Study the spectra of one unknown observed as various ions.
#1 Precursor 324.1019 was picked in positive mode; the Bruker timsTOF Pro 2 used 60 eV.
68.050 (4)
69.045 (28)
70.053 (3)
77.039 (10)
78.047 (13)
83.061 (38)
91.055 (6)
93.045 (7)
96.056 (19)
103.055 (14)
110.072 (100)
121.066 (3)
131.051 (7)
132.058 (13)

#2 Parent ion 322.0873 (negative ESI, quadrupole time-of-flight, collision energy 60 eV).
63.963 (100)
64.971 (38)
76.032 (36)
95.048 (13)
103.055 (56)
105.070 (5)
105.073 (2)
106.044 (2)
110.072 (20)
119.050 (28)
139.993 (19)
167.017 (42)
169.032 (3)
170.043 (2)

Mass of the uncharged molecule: 323.0946 from 324.1019 as [M+H]+; 323.0946 from 322.0873 as [M-H]-.
Provide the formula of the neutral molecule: C14H17N3O4S. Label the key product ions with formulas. from the [M+H]+ precursor, 110.072 C5H8N3+, 103.055 C8H7+, 96.056 C4H6N3+, 83.061 C4H7N2+, 69.045 C3H5N2+. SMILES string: CCc1ccc(S(=O)(=O)N(C)c2cnn(C)c2)cc1C(=O)O.
